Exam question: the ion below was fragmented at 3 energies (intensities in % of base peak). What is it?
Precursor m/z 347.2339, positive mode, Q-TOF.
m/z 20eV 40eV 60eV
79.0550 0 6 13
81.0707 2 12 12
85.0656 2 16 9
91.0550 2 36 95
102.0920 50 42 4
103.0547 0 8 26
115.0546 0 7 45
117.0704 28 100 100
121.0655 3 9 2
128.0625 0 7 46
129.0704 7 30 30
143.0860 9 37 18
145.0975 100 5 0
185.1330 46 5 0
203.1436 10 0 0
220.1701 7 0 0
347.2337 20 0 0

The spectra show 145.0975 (C6H13N2O2+) as the strongest signal at low energy, with 117.0704 (C9H9+) taking its place at high energy.
- Adduct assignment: [M+H]+
- MS2 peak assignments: 185.1330 C14H17+; 145.0975 C6H13N2O2+; 143.0860 C11H11+; 129.0704 C10H9+; 128.0625 C10H8+; 117.0704 C9H9+; 115.0546 C9H7+; 103.0547 C8H7+
- From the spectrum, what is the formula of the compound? C20H30N2O3
- Suggested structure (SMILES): O=C(NC1CCOCC1)NC(c1ccccc1)C1(CO)CCCCC1
